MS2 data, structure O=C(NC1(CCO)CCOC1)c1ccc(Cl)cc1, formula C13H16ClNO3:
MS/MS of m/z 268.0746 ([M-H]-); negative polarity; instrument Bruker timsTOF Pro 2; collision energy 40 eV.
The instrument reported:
large: 111.000 [C6H4Cl-] 153.011 154.007 [C7H5ClNO-]
medium: 83.050 [C5H7O-] 112.040 [C5H6NO2-] 154.989 195.009 208.053 [C11H11ClNO-] 210.031 [C10H9ClNO2-] 222.032 [C11H9ClNO2-] 250.063 [C13H13ClNO2-] 268.074 [C13H15ClNO3-]
